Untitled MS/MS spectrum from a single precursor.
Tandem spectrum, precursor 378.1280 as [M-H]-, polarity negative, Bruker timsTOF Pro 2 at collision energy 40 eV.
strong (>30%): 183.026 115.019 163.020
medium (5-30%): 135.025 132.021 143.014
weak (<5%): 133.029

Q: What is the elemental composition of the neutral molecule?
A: C18H19F2N3O4
Q: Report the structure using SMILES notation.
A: O(c1ccc2cc(C(=O)Nc3c(C)nn(CCOC)c3C)oc2c1)C(F)F
